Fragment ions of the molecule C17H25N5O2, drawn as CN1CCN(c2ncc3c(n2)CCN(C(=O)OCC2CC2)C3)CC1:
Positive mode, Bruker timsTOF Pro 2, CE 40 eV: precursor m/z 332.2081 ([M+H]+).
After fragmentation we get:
Mass	norm. int.	annotation
148.0872	100	C8H10N3+
177.1138	80	C9H13N4+
221.1035	65	C10H13N4O2+
275.1506	15	C14H19N4O2+
174.1027	7	C10H12N3+
203.0930	7	C10H11N4O+
205.1446	6	C11H17N4+
202.1342	6	C12H16N3+
203.1304	5	C11H15N4+
175.1003	4
231.1606	3	C13H19N4+
219.0885	3	C10H11N4O2+
Ion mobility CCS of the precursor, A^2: 193.2
